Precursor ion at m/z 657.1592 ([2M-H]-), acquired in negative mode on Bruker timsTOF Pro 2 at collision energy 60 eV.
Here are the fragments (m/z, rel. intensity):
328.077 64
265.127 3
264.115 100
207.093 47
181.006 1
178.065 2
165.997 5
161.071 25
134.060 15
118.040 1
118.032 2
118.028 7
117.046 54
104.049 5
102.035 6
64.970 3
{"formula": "C16H15N3O3S", "smiles": "CNC(=O)c1cccc(CNS(=O)(=O)c2ccc(C#N)cc2)c1", "name": "3-[(4-cyanobenzenesulfonamido)methyl]-N-methylbenzamide"}
